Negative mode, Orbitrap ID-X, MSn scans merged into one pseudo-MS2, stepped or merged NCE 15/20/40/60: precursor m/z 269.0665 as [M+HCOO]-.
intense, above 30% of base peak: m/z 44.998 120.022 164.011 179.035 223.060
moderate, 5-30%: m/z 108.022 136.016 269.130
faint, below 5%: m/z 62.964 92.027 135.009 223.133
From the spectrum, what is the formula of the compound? C11H12O5. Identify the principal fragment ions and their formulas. 223.060 C11H11O5-; 179.035 C9H7O4-; 164.011 C8H4O4-. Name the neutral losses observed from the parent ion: CH2O2 (formic acid from the adduct) to 223.060. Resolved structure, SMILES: COc1cc(O)c2c(c1)C(O)C(C)OC2=O.
